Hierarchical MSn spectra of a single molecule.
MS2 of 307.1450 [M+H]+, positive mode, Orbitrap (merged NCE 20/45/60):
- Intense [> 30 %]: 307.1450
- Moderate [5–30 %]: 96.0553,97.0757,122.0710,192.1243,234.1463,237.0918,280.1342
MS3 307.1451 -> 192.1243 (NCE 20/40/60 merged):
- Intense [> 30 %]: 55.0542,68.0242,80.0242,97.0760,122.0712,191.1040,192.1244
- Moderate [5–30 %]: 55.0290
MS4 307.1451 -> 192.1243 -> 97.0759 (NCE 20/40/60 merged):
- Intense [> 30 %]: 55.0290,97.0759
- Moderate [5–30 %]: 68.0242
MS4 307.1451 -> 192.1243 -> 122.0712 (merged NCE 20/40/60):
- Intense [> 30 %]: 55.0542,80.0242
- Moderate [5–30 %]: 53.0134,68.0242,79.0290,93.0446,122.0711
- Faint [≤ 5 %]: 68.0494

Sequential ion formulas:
C12H19N8S+ -(C3H5N3S)-> C9H14N5+
{"formula": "C12H18N8S", "smiles": "CCNc1nc(N2CCCC2)nc(-n2cnc(SC)n2)n1", "name": "N-ETHYL-4-[3-(METHYLSULFANYL)-1H-1,2,4-TRIAZOL-1-YL]-6-(PYRROLIDIN-1-YL)-1,3,5-TRIAZIN-2-AMINE"}
